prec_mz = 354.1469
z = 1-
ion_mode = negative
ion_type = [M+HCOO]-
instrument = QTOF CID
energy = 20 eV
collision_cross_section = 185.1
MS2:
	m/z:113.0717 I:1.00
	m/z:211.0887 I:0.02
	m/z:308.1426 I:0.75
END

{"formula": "C15H20FN3O3", "fragments": "308.1426 C15H19FN3O3-; 113.0717 C5H9N2O-", "neutral_losses": "CH2O2 (formic acid from the adduct) to 308.1426", "groups": "amide; methoxy; urea; benzene ring; pyrrolidine; aryl fluoride", "smiles": "COc1ccc(C(C)NC(=O)N2CCC(C(N)=O)C2)cc1F"}
